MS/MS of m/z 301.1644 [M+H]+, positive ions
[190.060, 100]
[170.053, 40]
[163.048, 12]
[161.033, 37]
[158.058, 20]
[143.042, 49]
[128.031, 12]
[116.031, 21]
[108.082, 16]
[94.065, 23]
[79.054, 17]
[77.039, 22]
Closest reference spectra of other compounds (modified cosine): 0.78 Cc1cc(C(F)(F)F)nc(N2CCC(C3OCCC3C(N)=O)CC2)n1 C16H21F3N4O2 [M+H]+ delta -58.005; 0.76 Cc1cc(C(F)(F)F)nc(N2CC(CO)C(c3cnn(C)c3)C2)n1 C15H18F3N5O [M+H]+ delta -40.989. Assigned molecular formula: C14H19F3N4. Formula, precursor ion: C14H20F3N4+. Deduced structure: Cc1cc(C(F)(F)F)nc(N2CC3CCN(C)CC3C2)n1. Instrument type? Bruker timsTOF Pro 2. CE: 60 eV. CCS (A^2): 175.3.
